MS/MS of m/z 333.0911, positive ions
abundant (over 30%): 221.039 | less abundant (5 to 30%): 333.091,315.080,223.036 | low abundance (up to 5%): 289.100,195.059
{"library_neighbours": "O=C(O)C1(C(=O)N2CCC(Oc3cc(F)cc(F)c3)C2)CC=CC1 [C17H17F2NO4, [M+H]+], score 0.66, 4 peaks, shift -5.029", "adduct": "[M+H]+", "candidate_formulas": "C16H16N2O4S (+2.2 ppm), C14H21O5PS (-2.7 ppm), C21H13FO3 (-3.2 ppm); 88 CHNOPSFCl formulas within 10 ppm", "formula": "C16H16N2O4S", "smiles": "CCOc1ccc2nc(NC(=O)C3(C(=O)O)CC=CC3)sc2c1", "instrument": "Bruker timsTOF Pro 2", "collision_energy": "20 eV", "ccs": "178.8"}
